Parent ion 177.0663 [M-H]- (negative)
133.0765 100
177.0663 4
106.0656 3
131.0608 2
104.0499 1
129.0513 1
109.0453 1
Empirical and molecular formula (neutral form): C9H10N2O2. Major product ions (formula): 133.0765 C8H9N2-. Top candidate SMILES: O=C(O)c1c(N)ncc2c1CCC2. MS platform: Orbitrap ID-X. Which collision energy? 30% (normalized).
